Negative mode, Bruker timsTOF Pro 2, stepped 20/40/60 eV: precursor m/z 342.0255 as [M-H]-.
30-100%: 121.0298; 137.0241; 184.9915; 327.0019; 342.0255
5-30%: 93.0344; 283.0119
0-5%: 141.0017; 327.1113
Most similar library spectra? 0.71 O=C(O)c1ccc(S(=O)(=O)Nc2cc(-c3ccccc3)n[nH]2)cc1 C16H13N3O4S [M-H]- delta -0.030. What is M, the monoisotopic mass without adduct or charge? 343.0326. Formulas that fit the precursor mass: C9H10Cl2F3N7 (+0.3 ppm), C14H11F2NO5S (+0.5 ppm), C9H15ClN3O7P (-2.4 ppm), C7H16Cl2FN3O7 (-6.3 ppm); 105 CHNOPSFCl formulas within 10 ppm. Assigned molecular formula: C14H11F2NO5S. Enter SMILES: COc1c(F)cc(NS(=O)(=O)c2ccc(C(=O)O)cc2)cc1F.
